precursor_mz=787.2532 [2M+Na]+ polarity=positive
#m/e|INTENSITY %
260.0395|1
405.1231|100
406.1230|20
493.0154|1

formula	C24H18N2O3
instrument	Bruker timsTOF Pro 2
collision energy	60 eV
ccs	268.4
